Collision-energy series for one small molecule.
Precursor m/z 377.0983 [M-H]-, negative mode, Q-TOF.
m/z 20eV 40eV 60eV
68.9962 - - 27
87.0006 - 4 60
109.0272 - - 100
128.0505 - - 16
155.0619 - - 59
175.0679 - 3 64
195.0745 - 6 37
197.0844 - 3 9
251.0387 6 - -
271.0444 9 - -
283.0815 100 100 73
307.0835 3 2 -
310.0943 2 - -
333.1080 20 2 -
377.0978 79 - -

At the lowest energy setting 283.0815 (C12H10F3N4O-) is the base peak; at the highest, 109.0272 (C4H4F3-) is.
{"fragments": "333.1080 C15H12F3N6-, 283.0815 C12H10F3N4O-, 195.0745 C10H9F2N2-, 175.0679 C10H8FN2-, 128.0505 C9H6N-, 109.0272 C4H4F3-, 68.9962 CF3-", "formula": "C16H13F3N6O2", "smiles": "Oc1cc(-c2noc(C3(C(F)(F)F)CCN(c4ccccn4)C3)n2)ncn1"}
